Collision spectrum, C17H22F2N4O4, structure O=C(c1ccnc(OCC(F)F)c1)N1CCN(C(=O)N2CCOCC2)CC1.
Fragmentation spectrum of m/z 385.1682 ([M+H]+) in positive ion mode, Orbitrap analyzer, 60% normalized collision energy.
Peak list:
42.0339 = 0.15 C2H4N+
45.0335 = 0.02 C2H5O+
65.0197 = 0.07 C2H3F2+
70.0287 = 1.00 C3H4NO+
83.0291 = 0.07
85.0284 = 0.03 C4H5O2+
94.0288 = 0.03 C5H4NO+
96.0444 = 0.03 C5H6NO+
106.0287 = 0.05 C6H4NO+
114.0550 = 0.35 C5H8NO2+
122.0236 = 0.05 C6H4NO2+
160.0568 = 0.07 C7H8F2NO+
176.0519 = 0.35
186.0362 = 0.43 C8H6F2NO2+
201.0833 = 0.02 C9H11F2N2O+
